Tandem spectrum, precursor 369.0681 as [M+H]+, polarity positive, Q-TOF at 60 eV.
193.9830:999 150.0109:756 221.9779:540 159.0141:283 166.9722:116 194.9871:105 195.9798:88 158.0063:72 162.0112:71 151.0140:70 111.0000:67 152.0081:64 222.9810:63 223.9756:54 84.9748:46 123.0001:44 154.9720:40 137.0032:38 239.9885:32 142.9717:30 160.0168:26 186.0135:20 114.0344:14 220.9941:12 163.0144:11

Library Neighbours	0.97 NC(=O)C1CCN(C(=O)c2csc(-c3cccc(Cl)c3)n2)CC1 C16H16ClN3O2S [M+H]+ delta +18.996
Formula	C16H17ClN2O4S
Smiles	COCCN(CC(=O)OC)C(=O)c1csc(-c2ccc(Cl)cc2)n1
